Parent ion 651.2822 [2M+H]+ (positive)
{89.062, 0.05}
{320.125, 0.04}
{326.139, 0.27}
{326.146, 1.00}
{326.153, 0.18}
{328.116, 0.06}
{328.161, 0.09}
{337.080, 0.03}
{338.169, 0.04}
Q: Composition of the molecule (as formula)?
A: C17H19N5S
Q: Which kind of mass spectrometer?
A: Bruker timsTOF Pro 2
Q: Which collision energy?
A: 20 eV
